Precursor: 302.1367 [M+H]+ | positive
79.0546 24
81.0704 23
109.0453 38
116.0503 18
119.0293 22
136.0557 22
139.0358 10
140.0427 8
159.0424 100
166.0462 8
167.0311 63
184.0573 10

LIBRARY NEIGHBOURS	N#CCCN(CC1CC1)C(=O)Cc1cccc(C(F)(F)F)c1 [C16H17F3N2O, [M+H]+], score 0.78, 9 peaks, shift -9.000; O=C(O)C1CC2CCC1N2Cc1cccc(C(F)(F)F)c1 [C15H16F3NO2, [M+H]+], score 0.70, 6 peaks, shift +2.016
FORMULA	C15H18F3NO2
FRAGMENTS	159.0424 C8H6F3+; 109.0453 C7H6F+; 79.0546 C6H7+
RDBE	6
SMILES	O=C(Cc1cccc(C(F)(F)F)c1)NC1CCC(O)CC1
INSTRUMENT	Bruker timsTOF Pro 2
COLLISION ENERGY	60 eV
CCS	169.6
